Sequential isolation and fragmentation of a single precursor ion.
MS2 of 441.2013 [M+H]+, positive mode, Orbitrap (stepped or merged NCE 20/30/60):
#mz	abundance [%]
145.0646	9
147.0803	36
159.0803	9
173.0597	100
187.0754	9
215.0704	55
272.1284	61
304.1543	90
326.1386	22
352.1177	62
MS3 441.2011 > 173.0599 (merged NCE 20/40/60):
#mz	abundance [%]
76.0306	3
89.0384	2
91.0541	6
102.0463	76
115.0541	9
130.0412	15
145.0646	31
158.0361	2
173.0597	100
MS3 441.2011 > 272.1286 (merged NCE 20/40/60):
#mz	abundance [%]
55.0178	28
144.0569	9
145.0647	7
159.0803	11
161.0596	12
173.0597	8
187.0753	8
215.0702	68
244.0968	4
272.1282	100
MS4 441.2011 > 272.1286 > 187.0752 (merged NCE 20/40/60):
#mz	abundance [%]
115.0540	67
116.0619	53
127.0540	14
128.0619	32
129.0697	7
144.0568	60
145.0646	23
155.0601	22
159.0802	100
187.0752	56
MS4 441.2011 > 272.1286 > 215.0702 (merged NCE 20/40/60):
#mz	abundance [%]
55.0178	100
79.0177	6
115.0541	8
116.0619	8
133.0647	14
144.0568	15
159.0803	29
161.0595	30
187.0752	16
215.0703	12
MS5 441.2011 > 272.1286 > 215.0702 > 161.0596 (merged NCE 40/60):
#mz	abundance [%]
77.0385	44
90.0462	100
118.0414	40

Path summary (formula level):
C24H29N2O6+ -(C13H20N2O4)-> C11H9O2+
C24H29N2O6+ -(C8H11NO3)-> C16H18NO3+ -(C4H7NO)-> C12H11O2+
C24H29N2O6+ -(C8H11NO3)-> C16H18NO3+ -(C3H7N)-> C13H11O3+ -(C3H2O)-> C10H9O2+
{"formula": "C24H28N2O6", "name": "1-(2H-1,3-BENZODIOXOL-5-YL)-2-(4-METHOXYPHENYL)-N-(3-METHOXYPROPYL)-6-OXOPIPERIDINE-3-CARBOXAMIDE", "smiles": "COCCCNC(=O)C1CCC(=O)N(c2ccc3c(c2)OCO3)C1c1ccc(OC)cc1"}
